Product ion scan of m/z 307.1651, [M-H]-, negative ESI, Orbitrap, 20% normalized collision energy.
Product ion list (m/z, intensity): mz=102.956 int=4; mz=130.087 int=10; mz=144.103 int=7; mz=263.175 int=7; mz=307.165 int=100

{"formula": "C16H24N2O4", "class": "Peptidomimetics / Hybrid peptides", "np_class": "Amino acids and Peptides / Small peptides / Dipeptides", "name": "Bestatin", "smiles": "CC(C)CC(NC(=O)C(O)C(N)Cc1ccccc1)C(=O)O", "main_family": "Streptomycetaceae"}
